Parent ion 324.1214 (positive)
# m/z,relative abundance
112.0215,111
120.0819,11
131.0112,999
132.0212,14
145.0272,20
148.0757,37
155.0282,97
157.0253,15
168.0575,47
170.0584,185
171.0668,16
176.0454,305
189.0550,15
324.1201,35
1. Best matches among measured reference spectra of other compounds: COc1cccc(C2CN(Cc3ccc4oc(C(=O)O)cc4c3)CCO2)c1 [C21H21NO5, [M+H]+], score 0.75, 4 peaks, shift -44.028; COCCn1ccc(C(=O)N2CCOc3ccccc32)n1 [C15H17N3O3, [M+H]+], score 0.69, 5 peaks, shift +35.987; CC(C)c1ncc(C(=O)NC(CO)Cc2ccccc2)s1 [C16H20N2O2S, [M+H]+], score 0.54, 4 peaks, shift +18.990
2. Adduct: [M+Na]+
3. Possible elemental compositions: C17H19NO4 (+2.6 ppm), C9H24ClN5O2S (-5.8 ppm), C10H16FN7O3 (+7.7 ppm), C17H20ClN3 (-8.0 ppm), C7H21Cl2N9 (+8.2 ppm); 31 CHNOPSFCl formulas within 10 ppm
4. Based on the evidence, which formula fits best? C17H19NO4
5. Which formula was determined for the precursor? C17H19NNaO4+
6. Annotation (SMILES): c1cccc(OCC(=O)N(C)c2ccccc2)c1OCCO
7. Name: 2-[2-(2-hydroxyethoxy)phenoxy]-N-methyl-N-phenylacetamide
8. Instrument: Bruker timsTOF Pro 2
9. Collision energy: 40 eV
10. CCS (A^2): 175.6
